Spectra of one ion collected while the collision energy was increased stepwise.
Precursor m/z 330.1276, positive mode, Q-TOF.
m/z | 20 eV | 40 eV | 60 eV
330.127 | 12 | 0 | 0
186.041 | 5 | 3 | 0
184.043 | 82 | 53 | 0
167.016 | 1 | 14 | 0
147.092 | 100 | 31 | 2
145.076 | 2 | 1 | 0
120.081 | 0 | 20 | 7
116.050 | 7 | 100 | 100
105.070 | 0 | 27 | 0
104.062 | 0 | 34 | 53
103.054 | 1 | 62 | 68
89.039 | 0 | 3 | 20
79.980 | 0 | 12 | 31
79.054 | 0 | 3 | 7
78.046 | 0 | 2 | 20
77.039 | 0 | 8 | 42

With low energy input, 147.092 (C9H11N2+) is the prominent product ion; with high energy input, 116.050 (C8H6N+) is.
1. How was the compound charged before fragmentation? [M+H]+
2. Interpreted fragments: 184.043 C8H10NO2S+, 167.016 C8H7O2S+, 147.092 C9H11N2+, 120.081 C8H10N+, 116.050 C8H6N+, 105.070 C8H9+, 104.062 C8H8+, 103.054 C8H7+
3. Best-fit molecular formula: C17H19N3O2S
4. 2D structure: CC(c1cccc(S(N)(=O)=O)c1)N(C)Cc1ccccc1C#N
